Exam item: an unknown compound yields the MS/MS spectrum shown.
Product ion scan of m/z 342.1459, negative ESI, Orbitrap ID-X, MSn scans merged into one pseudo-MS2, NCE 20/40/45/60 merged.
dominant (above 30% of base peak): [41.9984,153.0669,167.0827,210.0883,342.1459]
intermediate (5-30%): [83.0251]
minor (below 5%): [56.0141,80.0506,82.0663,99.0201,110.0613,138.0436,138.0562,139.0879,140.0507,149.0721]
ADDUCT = [M-H]-
FORMULA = C18H21N3O4
SMILES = O=C(CN1C(=O)NC2(CCCC2)C1=O)NC1c2ccccc2CC1O
